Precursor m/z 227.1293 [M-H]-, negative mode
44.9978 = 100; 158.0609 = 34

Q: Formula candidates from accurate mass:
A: C12H20O4 (+1.8 ppm), C13H16N4 (-4.0 ppm)
Q: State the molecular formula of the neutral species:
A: C12H20O4
Q: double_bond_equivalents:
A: 3
Q: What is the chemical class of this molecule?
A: Lipids and lipid-like molecules > Fatty Acyls > Fatty acids and conjugates
Q: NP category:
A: Fatty acids > Fatty Acids and Conjugates > Dicarboxylic acids
Q: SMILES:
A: C(C=CC(=O)O)CCCCCCCC(=O)O
Q: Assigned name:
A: Traumatic acid
Q: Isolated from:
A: Meehania urticifolia
Q: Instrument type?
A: Orbitrap ID-X
Q: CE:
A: 60% (normalized)
